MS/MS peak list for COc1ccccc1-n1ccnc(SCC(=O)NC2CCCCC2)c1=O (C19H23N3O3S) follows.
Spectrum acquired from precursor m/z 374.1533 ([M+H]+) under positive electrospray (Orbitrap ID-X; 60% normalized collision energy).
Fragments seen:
# high (> 30 %)
146.0597 / 247.0535
# mid (5–30 %)
65.0383 / 93.0331 / 111.0436 / 175.0864 / 188.0401 / 219.0587
# low (≤ 5 %)
134.0597 / 171.0552 / 172.0629 / 185.0709 / 186.0786 / 187.0501 / 187.0863 / 192.0475 / 204.0350 / 275.0488
